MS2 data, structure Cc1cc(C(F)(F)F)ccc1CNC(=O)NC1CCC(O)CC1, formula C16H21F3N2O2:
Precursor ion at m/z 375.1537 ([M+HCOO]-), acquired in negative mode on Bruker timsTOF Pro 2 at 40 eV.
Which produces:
idx	M/Z	rel. int.
1	140.072	10
2	147.048	8
3	159.042	100
4	168.064	38
5	186.054	10
6	188.070	23
7	212.056	9
8	329.139	7
Collision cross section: 191.1
